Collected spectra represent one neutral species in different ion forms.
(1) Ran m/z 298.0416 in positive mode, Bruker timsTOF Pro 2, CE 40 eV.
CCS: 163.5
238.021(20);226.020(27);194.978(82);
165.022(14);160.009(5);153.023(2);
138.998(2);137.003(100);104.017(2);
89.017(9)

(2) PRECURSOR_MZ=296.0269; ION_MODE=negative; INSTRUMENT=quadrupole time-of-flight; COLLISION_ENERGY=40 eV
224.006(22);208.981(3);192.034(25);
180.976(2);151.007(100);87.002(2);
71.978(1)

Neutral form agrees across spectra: 297.0343 from 298.0416 as [M+H]+; 297.0342 from 296.0269 as [M-H]-.
1. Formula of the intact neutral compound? C12H12ClN3O2S
2. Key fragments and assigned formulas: from the [M+H]+ precursor, 238.021 C10H9ClN3S+; 226.020 C9H9ClN3S+; 194.978 C8H4ClN2S+; 160.009 C8H4N2S+
3. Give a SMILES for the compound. C(=O)(O)CCN(C)c1nnc(-c2ccccc2Cl)s1
